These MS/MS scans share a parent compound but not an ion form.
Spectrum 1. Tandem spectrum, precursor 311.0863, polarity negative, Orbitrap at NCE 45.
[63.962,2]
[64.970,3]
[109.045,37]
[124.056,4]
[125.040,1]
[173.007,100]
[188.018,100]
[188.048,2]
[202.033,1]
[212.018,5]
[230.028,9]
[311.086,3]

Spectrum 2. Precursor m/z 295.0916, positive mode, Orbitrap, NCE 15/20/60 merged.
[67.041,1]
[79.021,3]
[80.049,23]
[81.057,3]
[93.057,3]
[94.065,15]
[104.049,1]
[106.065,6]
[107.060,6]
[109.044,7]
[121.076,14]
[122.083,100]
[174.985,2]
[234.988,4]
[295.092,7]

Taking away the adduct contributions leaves 312.0936 from 311.0863 as [M-H]-; 312.0949 from 295.0916 as [M+H-H2O]+.
formula: C14H17FN2O3S
fragments: from the [M+H-H2O]+ precursor, 122.083 C7H10N2+; 121.076 C7H9N2+; 109.044 C7H6F+; 94.065 C6H8N+; 80.049 C5H6N+
smiles: Cc1cc(F)ccc1S(=O)(=O)NCC(O)c1cccn1C
